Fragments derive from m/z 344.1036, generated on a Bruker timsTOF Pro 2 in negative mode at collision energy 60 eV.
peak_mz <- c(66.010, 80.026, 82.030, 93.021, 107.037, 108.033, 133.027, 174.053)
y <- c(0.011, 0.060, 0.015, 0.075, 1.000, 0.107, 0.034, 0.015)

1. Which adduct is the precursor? [M-H]-
2. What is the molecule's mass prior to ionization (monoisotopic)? 345.1105
3. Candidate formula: C15H16ClN7O
4. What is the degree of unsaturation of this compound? 11
5. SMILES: Cc1nc(C(=O)NC(C)(C)c2cccc(Cl)c2)nn1-c1nnc[nH]1
6. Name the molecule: N-[2-(3-chlorophenyl)propan-2-yl]-5-methyl-1-(4H-1,2,4-triazol-3-yl)-1H-1,2,4-triazole-3-carboxamide
